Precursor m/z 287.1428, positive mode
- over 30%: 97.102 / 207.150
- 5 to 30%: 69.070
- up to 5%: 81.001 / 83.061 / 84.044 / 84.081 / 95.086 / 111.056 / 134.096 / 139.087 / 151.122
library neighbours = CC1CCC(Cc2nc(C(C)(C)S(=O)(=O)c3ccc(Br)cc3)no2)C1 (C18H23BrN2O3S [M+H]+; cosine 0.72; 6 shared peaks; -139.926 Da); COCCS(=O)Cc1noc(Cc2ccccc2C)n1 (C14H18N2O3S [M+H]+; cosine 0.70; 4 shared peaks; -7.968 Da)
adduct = [M+H]+
formula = C13H22N2O3S
smiles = CCC1(c2nc(C(C)(C)S(C)(=O)=O)no2)CCCC1
instrument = Bruker timsTOF Pro 2
collision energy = 40 eV
ccs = 162.0
